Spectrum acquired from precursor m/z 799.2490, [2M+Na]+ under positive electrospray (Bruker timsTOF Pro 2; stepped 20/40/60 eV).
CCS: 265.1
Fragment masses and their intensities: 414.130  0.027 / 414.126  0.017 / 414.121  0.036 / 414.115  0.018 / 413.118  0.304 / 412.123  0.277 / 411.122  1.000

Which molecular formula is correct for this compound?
C19H21ClN4O3
Precursor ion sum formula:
C38H42Cl2N8NaO6+
